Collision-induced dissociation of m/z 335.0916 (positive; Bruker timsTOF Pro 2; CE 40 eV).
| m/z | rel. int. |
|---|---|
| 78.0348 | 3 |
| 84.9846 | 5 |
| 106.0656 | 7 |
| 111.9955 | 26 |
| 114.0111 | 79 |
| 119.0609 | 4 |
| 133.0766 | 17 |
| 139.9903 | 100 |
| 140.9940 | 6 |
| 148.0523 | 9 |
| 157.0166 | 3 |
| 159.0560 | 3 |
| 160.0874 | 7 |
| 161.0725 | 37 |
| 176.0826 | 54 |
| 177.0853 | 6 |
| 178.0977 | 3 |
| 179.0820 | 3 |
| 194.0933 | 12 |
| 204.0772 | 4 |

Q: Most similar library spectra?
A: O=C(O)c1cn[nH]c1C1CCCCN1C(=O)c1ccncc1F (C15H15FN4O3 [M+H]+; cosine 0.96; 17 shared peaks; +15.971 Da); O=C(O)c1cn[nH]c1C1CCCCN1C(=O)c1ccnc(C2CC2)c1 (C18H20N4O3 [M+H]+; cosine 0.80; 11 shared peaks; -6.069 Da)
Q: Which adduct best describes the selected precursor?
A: [M+H]+
Q: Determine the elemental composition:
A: C15H15ClN4O3
Q: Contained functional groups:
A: carboxylic acid, amide, pyridine, piperidine, pyrazole, aryl chloride
Q: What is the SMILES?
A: Clc1cnccc1C(=O)N1CCCCC1c1[nH]ncc1C(=O)O
